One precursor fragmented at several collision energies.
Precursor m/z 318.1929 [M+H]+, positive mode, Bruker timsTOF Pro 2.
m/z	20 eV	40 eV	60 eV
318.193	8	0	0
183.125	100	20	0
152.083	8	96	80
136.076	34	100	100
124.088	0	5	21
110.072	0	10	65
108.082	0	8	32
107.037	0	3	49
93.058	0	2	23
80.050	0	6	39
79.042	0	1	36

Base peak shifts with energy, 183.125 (C8H15N4O+) first, then 136.076 (C8H10NO+) at the top of the ramp.
Formula	C16H23N5O2
Smiles	CN(CC1OCCC1c1ncn[nH]1)C(=O)c1cc[nH]c1CCC
